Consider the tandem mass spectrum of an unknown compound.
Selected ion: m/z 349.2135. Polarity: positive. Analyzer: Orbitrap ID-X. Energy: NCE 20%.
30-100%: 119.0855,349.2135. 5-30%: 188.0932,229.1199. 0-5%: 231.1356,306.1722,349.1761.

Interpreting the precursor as [M+H]+ gives M = 349.2135 - 1.0073, i.e. 348.2062 Da.
Candidates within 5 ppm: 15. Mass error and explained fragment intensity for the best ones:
C20H24N6 -0.1 ppm, 100%
C22H27F3 -0.8 ppm, 88%
C17H25FN6O -3.3 ppm, 100%
C19H28F4O -4.0 ppm, 88%
Candidate C20H24N6 preferred (-0.1 ppm, RDBE 12); candidates such as C17H25FN6O achieve the same coverage only with more heteroatom kinds.
Explaining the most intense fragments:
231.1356 C11H15N6+, loss of C9H10
229.1199 C11H13N6+, loss of C9H12
188.0932 C9H10N5+, loss of C11H15N
119.0855 C9H11+, loss of C11H14N6
Fragment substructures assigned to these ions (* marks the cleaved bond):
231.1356 *N1CCN(c2ccc(-n3cccn3)nn2)CC1
229.1199 *N1CCN(c2ccc(-n3cccn3)nn2)CC1
119.0855 *Cc1cc(C)ccc1C
The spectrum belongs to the C20H24N6 compound Cc1ccc(C)c(CN2CCN(c3ccc(-n4cccn4)nn3)CC2)c1.
